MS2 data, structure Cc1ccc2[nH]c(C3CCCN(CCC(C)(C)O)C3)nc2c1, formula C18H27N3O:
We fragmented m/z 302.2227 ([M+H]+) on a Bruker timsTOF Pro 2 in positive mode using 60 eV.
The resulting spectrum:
74.060: 8% / 77.039: 3% / 79.054: 5% / 96.081: 6% / 106.065: 15% / 133.077: 5% / 144.069: 3% / 145.076: 10% / 146.084: 14% / 159.092: 100% / 170.084: 6% / 171.091: 4% / 172.099: 2% / 183.092: 7% / 184.098: 4% / 185.108: 11% / 187.123: 9% / 199.122: 2%
